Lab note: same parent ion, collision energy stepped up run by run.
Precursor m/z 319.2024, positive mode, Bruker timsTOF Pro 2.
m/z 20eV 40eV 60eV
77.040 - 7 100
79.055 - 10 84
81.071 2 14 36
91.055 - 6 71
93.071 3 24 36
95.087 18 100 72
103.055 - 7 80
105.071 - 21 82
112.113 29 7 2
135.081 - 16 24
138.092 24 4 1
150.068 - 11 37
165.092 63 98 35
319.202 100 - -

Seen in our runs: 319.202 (C18H27N2O3+) tops the low-energy scan, 77.040 (C6H5+) tops the high-energy scan.
Q: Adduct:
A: [M+H]+
Q: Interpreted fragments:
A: 165.092 C10H13O2+, 150.068 C9H10O2+, 138.092 C8H12NO+, 135.081 C9H11O+, 112.113 C7H14N+, 105.071 C8H9+, 103.055 C8H7+, 95.087 C7H11+
Q: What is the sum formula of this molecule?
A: C18H26N2O3
Q: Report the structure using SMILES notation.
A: COc1ccc(CCNC(=O)N2CCC3(CCC3)C2)c(OC)c1
